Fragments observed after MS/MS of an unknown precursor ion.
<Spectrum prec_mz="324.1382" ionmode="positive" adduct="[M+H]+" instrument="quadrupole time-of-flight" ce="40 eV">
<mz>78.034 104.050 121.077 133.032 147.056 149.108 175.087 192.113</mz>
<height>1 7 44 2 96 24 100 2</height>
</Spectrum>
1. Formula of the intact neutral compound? C15H21N3O3S
2. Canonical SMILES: CC1(NC(=O)Nc2ccc(C3CCC3)cn2)CCS(=O)(=O)C1
3. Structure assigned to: 1-(5-cyclobutylpyridin-2-yl)-3-(3-methyl-1,1-dioxo-1lambda6-thiolan-3-yl)urea
